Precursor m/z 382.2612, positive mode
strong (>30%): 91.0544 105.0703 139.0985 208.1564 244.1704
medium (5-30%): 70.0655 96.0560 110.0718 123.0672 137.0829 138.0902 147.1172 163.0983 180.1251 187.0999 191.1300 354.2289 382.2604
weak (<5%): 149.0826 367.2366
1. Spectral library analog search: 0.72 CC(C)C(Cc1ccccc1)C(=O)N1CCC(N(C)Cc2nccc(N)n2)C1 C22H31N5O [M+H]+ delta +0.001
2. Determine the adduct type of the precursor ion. [M+H]+
3. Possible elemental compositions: C22H31N5O (+2.8 ppm), C17H37FN3O3P (-4.5 ppm), C19H41ClNO2P (-6.3 ppm); 24 CHNOPSFCl formulas within 10 ppm
4. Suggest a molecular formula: C22H31N5O
5. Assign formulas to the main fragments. 244.1704 C16H22NO+; 139.0985 C6H11N4+; 91.0544 C7H7+
6. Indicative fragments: 91.0544 = benzyl/tropylium; 70.0655 = pyrrolinium (proline/pyrrolidine immonium)
7. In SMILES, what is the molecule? CCC(C)C(C(=O)N1CCC(N(C)Cc2nccc(N)n2)C1)c1ccccc1
8. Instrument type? Bruker timsTOF Pro 2
9. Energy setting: 40 eV
10. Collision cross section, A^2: 191.3
